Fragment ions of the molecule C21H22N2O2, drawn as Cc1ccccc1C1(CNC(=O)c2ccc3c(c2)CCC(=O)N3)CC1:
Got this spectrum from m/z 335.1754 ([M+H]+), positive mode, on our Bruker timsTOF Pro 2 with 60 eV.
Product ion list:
- [118.065,100]
- [91.054,60]
- [174.056,54]
- [146.061,41]
- [115.055,40]
- [117.057,36]
- [104.050,24]
- [117.070,21]
- [105.070,17]
- [77.039,11]
- [130.078,10]
- [129.070,9]
- [132.045,6]
- [128.062,5]
- [103.055,3]
- [79.054,3]
Ion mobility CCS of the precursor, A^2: 186.4
